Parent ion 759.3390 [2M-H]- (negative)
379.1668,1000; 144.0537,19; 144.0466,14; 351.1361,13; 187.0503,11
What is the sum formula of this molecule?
C22H24N2O4
2D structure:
CCOc1ccc(CCNC(=O)c2c[nH]c(=O)c3ccccc23)cc1OCC
Which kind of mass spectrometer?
Bruker timsTOF Pro 2
CE:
40 eV
CCS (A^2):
266.2
